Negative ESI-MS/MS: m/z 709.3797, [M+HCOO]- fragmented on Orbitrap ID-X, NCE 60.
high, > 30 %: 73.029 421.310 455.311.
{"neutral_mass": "664.3823", "formula": "C36H56O11", "precursor_ion": "C37H57O13-", "np_class": "Terpenoids; Triterpenoids; Oleanane triterpenoids", "groups": "ester; aldehyde; alcohol; glycoside", "smiles": "CC1(C)CCC2(C(=O)OC3OC(CO)C(O)C(O)C3O)CCC3(C)C(=CCC4C5(C)CC(O)C(O)C(C)(C=O)C5CCC43C)C2C1O", "reported_from": "Trichodrymonia macrophylla, Drymonia macrophylla, Aeschynanthus bracteatus"}
